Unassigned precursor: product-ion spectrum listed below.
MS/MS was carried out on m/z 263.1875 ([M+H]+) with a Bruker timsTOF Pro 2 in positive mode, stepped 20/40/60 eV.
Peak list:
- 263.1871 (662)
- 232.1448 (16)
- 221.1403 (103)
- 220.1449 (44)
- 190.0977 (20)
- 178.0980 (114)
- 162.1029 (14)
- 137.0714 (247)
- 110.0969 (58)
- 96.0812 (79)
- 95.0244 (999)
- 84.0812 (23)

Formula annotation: C14H22N4O. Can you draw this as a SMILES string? CC(C)n1nccc1C(=O)N1CCC2(CN(C)C2)C1.
